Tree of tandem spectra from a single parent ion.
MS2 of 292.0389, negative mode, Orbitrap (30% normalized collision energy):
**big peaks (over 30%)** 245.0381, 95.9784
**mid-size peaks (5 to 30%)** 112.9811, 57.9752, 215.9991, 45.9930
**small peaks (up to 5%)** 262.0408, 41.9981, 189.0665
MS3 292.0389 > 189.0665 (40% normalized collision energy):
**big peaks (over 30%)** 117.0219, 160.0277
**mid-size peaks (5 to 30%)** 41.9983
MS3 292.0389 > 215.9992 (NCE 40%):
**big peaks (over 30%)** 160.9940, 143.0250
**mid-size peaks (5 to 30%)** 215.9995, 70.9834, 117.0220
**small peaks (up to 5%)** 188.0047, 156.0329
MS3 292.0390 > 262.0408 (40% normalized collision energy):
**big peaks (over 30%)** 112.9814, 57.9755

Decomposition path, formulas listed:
C12H10N3O4S- -(C2H6NO2)-> C10H4N2O2S-
C12H10N3O4S- -(NO)-> C12H10N2O3S-
adduct	[M-H]-
formula	C12H11N3O4S
smiles	CCOc1ccc(C(=O)Nc2ncc([N+](=O)[O-])s2)cc1
